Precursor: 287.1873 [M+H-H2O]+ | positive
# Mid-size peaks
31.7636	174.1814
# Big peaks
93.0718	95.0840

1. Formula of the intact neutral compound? C16H24N4O2
2. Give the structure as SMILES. C1(CNC(=O)C(C)=C2CCCC2)CC(c2nnc[nH]2)CC1O
3. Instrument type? Bruker timsTOF Pro 2
4. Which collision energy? 40 eV
5. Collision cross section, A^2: 171.8
